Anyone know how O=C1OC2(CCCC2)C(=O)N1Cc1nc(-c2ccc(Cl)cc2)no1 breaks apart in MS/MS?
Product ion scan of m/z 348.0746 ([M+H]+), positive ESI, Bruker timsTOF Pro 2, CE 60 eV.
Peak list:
153.0217 <11.0>  111.0002 <21.6>  96.0814 <11.5>  95.0497 <100.0>  81.0704 <47.8>  79.0548 <55.5>  77.0391 <40.6>  67.0548 <33.9>
Ion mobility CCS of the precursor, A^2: 182.4
